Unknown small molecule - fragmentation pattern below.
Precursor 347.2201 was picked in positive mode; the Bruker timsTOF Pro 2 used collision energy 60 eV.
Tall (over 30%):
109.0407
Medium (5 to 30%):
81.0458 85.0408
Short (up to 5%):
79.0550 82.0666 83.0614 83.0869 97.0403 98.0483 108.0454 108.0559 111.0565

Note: [M+H]+ assumed; M = 347.2201 - 1.0073 = 346.2128 Da.
27 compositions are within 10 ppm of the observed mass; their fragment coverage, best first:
C14H27FN6O3 -0.1 ppm, 100%
C15H31N4O3P -1.6 ppm, 100%
C17H26N6O2 +3.2 ppm, 100%
C14H30N6O2S -6.6 ppm, 100%
C16H31ClN4O2 -2.1 ppm, 97%
Tie-break: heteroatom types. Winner C17H26N6O2 (+3.2 ppm, RDBE 8); runner-up C14H27FN6O3 needs more element kinds.
The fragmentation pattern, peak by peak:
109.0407 C5H5N2O+, loss of C12H22N4O
97.0403 C4H5N2O+, loss of C13H22N4O
85.0408 C3H5N2O+, loss of C14H22N4O
81.0458 C4H5N2+, loss of C13H22N4O2
Output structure Cc1nnc(Cn2nnc(C(=O)NCC3(CC(C)C)CCC3)c2C)o1, formula C17H26N6O2.
